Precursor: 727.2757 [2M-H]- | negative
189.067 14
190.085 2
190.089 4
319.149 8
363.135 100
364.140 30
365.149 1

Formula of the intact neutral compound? C21H20N2O4
Proposed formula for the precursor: C42H39N4O8-
Annotate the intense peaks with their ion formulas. 363.135 C21H19N2O4-; 190.089 C11H12NO2-; 189.067 C10H9N2O2-
Report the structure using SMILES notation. C1C(c2ccccc2)C(C(=O)O)CN1C(=O)CN1Cc2ccccc2C1=O
Which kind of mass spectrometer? Bruker timsTOF Pro 2
Which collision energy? 40 eV
Collision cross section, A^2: 260.9
